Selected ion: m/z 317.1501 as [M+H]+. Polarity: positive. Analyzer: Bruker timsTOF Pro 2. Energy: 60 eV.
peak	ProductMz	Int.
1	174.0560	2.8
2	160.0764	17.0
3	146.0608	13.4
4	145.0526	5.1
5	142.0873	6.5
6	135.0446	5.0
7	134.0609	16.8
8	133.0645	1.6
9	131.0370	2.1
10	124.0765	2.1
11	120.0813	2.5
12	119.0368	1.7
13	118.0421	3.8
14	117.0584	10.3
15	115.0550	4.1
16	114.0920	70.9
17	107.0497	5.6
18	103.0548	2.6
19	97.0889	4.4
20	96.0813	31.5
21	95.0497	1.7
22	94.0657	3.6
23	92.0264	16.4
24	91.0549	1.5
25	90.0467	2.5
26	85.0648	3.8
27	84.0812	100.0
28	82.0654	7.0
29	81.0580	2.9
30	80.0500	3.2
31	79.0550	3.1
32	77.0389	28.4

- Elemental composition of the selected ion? C17H21N2O4+
- Proposed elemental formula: C17H20N2O4
- Rings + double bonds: 9
- Which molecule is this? 1-{[3-(4-methoxyphenyl)-1,2-oxazol-5-yl]methyl}-2-methylpyrrolidine-2-carboxylic acid
- What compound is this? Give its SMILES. COc1ccc(-c2cc(CN3CCCC3(C)C(=O)O)on2)cc1
